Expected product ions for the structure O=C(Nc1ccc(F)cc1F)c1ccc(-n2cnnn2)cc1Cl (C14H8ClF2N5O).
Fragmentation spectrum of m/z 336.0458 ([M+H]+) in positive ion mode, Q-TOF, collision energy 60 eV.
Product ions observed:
30-100%:
101.0194, 109.9916, 117.0449, 123.9946 [C6H3ClN+], 128.0311 [C6H4F2N+], 137.9869, 151.0052
